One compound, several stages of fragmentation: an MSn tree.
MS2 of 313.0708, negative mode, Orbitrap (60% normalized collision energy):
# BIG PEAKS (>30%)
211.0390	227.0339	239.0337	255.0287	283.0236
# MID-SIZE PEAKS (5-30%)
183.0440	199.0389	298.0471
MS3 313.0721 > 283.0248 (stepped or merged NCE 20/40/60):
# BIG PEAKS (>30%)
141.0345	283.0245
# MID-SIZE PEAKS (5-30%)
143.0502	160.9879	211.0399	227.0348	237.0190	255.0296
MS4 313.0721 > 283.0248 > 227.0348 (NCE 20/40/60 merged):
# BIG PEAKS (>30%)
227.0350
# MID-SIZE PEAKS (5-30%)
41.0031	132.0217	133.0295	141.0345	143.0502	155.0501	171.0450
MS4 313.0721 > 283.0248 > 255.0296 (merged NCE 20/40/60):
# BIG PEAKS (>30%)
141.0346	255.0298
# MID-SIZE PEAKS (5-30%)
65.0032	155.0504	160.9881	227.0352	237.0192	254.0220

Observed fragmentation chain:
C17H13O6- -(C2H6)-> C15H7O6- -(C2O2)-> C13H7O4-
C17H13O6- -(C2H6)-> C15H7O6- -(CO)-> C14H7O5-
ADDUCT	[M-H]-
FORMULA	C17H14O6
CLASS	Phenylpropanoids and polyketides / Isoflavonoids
NP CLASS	Shikimates and Phenylpropanoids; Isoflavonoids; Isoflavones
SMILES	COc1ccc(-c2coc3cc(O)c(OC)c(O)c3c2=O)cc1
NAME	Irisolidone
